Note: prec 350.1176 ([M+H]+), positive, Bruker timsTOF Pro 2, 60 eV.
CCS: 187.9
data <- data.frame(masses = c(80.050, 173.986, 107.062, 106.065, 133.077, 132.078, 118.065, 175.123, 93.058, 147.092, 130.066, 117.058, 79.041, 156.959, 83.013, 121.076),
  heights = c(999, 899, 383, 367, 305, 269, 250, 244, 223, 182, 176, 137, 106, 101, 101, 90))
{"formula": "C16H19N3O4S", "precursor_ion": "C16H20N3O4S+", "smiles": "NS(=O)(=O)c1cc(C(=O)N2CCCCCC2c2ccncc2)co1", "name": "4-[2-(pyridin-4-yl)azepane-1-carbonyl]furan-2-sulfonamide"}
